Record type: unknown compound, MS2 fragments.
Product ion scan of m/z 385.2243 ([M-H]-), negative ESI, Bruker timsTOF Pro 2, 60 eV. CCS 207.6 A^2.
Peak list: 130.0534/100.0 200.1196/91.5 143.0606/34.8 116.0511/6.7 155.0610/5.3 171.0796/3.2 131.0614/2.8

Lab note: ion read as [M-H]-, so M = 385.2243 + 1.0073 = 386.2316 Da.
formula_candidates=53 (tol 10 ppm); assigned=C21H30N4O3; error=-0.6 ppm; rdbe=9
Explained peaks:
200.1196 C12H14N3-, loss of C9H15NO3
155.0610 C10H7N2-, loss of C11H22N2O3
143.0606 C9H7N2-, loss of C12H22N2O3
130.0534 C8H6N2-, loss of C13H23N2O3
116.0511 C8H6N-, loss of C13H23N3O3
Substructure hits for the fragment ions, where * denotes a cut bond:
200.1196 *N1CCN(c2cccc3[nH]ccc23)CC1
130.0534 *N(*)c1cccc2[nH]ccc12
116.0511 *c1cccc2[nH]ccc12
The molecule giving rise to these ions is COCC(NC(=O)N1CCN(c2cccc3[nH]ccc23)CC1)C1CCOCC1 (C21H30N4O3).
